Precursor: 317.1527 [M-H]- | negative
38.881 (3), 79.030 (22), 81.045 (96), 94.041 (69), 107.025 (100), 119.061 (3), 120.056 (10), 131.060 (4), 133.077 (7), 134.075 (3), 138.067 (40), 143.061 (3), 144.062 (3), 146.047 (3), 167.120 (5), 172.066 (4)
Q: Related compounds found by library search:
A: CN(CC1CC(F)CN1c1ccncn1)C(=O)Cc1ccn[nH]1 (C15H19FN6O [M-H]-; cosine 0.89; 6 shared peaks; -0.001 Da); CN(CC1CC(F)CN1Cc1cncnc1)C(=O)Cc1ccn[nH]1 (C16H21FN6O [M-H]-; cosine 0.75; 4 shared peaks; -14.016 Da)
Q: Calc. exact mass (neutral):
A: 318.1604
Q: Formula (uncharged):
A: C15H19FN6O
Q: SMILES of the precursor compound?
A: CN(CC1CC(F)CN1c1cccnn1)C(=O)Cc1ccn[nH]1
Q: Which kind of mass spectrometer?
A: Bruker timsTOF Pro 2
Q: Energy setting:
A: 40 eV
Q: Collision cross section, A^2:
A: 179.4
